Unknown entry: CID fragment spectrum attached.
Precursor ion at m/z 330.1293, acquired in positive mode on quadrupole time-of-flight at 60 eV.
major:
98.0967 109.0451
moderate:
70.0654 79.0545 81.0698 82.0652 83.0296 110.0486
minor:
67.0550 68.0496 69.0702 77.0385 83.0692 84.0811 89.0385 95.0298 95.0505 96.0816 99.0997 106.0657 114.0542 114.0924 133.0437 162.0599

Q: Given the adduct [M+H]+, what is the neutral mass? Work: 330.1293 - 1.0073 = 329.1220 Da.
Formula: C14H20FN3O3S, +3.3 ppm, RDBE 6 (one of 53 candidates at 10 ppm).
Candidate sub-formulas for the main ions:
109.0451 C7H6F+, loss of C7H15N3O3S; fluorobenzyl
98.0967 C6H12N+, loss of C8H9FN2O3S
82.0652 C5H8N+, loss of C9H13FN2O3S
81.0698 C6H9+, loss of C8H12FN3O3S
79.0545 C6H7+, loss of C8H14FN3O3S
77.0385 C6H5+, loss of C8H16FN3O3S; phenyl
70.0654 C4H8N+, loss of C10H13FN2O3S
Putative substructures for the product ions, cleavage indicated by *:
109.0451 *Cc1cccc(F)c1
98.0967 *CC1CCN(*)CC1
82.0652 *C1CCN(*)CC1
79.0545 *c1cccc(*)c1
These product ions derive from NS(=O)(=O)CC1CCN(C(=O)NCc2cccc(F)c2)CC1, molecular formula C14H20FN3O3S.
